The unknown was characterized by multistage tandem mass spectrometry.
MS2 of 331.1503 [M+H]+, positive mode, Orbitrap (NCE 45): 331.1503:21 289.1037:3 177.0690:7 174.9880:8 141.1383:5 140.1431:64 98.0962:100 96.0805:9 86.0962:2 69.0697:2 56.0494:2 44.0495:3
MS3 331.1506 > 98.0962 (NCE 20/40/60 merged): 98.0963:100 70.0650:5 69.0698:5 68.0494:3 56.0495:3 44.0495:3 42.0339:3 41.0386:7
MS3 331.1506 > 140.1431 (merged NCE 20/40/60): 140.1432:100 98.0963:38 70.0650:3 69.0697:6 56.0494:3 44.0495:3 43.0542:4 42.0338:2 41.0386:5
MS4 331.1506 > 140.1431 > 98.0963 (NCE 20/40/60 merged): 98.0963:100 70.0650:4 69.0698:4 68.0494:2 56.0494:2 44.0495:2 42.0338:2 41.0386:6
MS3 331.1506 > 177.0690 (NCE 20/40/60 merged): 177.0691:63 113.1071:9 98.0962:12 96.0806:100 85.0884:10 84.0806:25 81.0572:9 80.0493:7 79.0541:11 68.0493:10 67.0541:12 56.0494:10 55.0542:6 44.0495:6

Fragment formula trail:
C15H27N2O2S2+ -(C9H15NO2S2)-> C6H12N+
C15H27N2O2S2+ -(C6H9NO2S2)-> C9H18N+ -(C3H6)-> C6H12N+
C15H27N2O2S2+ -(C9H14S)-> C6H13N2O2S+
FORMULA: C15H26N2O2S2
SMILES: CCc1ccc(S(=O)(=O)NCC2CCN(C(C)C)CC2)s1
